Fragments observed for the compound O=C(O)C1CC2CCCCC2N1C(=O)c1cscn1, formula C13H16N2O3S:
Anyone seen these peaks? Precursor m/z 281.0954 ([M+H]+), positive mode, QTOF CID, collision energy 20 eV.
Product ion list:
strong (>30%): 235.091 [C12H15N2OS+]
medium (5-30%): 281.096 [C13H17N2O3S+] 129.012 [C4H5N2OS+] 111.986 [C4H2NOS+] 155.028 [C6H7N2OS+] 107.086 [C8H11+]
weak (<5%): 135.081 [C9H11O+]
